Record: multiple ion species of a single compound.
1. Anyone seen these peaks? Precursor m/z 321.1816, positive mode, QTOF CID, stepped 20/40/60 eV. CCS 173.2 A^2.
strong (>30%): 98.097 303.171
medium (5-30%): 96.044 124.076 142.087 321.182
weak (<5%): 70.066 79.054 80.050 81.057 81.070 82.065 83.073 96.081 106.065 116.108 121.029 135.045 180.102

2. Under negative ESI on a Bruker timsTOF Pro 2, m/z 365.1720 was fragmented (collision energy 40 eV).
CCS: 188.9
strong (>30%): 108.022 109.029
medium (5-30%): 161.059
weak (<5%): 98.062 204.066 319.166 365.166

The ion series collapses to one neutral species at 320.1743 from 321.1816 as [M+H]+; 320.1738 from 365.1720 as [M+HCOO]-.
1. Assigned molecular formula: C17H24N2O4
2. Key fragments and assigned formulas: from the [M+HCOO]- precursor, 319.166 C17H23N2O4-, 161.059 C10H9O2-, 109.029 C6H5O2-, 108.022 C6H4O2-
3. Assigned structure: CC1(O)CCCN(C(=O)NCCC2COc3ccccc3O2)C1
